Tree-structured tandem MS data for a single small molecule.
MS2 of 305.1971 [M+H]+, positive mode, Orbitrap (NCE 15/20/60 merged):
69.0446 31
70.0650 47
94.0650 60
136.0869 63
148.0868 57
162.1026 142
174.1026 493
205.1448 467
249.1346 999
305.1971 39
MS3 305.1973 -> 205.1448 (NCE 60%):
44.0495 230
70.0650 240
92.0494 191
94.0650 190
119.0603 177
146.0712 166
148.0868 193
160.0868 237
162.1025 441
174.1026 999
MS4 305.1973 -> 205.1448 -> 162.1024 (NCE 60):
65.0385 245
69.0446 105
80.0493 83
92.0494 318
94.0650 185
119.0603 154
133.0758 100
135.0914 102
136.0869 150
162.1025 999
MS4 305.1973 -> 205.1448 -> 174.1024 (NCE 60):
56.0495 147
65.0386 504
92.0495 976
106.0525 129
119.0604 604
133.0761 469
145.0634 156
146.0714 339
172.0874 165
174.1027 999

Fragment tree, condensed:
C16H25N4O2+ -(C5H8O2)-> C11H17N4+ -(C2H5N)-> C9H12N3+
C16H25N4O2+ -(C5H8O2)-> C11H17N4+ -(CH5N)-> C10H12N3+
formula: C16H24N4O2
smiles: CN(C(=O)OC(C)(C)C)C1CN(c2cc3c(nn2)CCC3)C1
